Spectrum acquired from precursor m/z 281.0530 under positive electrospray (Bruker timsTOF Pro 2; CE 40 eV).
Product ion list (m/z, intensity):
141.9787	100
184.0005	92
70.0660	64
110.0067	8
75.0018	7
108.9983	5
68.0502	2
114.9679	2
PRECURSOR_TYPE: [M+H]+
Give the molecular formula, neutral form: C11H12N4OS2
Moieties: amide; secondary amine; pyrrolidine; thiophene
Structure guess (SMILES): O=C(Nc1nc(-c2cccs2)ns1)C1CCCN1
